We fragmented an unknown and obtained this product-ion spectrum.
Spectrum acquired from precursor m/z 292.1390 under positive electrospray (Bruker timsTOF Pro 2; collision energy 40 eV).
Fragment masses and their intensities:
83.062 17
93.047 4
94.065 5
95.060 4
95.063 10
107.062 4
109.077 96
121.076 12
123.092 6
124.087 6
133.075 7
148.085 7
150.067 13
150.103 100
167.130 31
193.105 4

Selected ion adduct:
[M+H]+
What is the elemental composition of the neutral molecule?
C11H16F3N5O
Proposed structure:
Cn1cnc(C2CN(C(=O)NCC(F)(F)F)CC2N)c1
State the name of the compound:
rac-(3R,4S)-3-amino-4-(1-methyl-1H-imidazol-4-yl)-N-(2,2,2-trifluoroethyl)pyrrolidine-1-carboxamide
